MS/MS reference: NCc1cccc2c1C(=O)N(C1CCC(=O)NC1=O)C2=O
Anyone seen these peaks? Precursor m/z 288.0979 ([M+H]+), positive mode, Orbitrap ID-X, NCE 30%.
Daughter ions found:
160.039: 8 C9H6NO2+
162.055: 3 C9H8NO2+
177.066: 26 C9H9N2O2+
178.050: 29
271.071: 100 C14H11N2O4+
288.098: 17 C14H14N3O4+
